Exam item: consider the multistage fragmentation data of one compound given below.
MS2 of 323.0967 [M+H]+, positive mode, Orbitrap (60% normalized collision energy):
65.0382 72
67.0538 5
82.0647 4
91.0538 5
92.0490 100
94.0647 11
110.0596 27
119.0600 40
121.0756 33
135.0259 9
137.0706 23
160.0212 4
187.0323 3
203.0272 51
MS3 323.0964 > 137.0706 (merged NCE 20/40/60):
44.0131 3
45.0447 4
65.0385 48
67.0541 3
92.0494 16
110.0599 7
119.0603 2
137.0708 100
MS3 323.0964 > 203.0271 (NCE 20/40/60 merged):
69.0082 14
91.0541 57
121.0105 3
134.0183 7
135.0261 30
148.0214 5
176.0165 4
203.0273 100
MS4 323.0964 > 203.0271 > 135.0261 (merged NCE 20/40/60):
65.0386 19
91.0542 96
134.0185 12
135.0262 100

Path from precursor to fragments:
C17H15N4OS+ -(C7H8N2)-> C10H7N2OS+
{"formula": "C17H14N4OS", "smiles": "O=C(Nc1nc(-c2ccccc2)cs1)c1cc(C2CC2)ncn1"}
